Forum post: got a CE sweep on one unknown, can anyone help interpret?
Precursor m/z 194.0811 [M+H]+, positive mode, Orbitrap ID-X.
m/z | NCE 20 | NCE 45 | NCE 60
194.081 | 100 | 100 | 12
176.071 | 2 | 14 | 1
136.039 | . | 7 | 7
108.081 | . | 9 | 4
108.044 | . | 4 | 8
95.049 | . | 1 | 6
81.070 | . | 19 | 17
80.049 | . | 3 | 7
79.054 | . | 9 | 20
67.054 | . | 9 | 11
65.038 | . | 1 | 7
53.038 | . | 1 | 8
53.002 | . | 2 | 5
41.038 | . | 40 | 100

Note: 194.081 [C10H12NO3+] is the top peak at low CE, replaced by 41.038 [C3H5+] once the energy is high.
Interpreted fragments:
176.071 C10H10NO2+, 41.038 C3H5+
What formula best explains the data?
C10H11NO3
Molecular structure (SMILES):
Cc1cc(=O)c(C(=O)O)cn1C1CC1
